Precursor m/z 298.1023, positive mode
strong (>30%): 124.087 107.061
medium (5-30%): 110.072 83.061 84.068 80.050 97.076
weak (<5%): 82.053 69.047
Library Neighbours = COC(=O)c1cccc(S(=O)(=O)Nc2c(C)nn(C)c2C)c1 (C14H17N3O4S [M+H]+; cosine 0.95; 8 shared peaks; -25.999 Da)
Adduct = [M+H]+
Neutral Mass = 297.0947
Formula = C13H16FN3O2S
Precursor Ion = C13H17FN3O2S+
Smiles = Cc1cc(F)ccc1S(=O)(=O)Nc1c(C)nn(C)c1C
Instrument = Bruker timsTOF Pro 2
Collision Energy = 60 eV
Ccs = 164.5
